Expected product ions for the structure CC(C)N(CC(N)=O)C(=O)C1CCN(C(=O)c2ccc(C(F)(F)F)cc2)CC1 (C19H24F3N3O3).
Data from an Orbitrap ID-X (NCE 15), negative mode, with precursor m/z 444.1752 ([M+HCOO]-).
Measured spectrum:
398.170;100% 44.998;84%
189.078;9% 444.175;6%
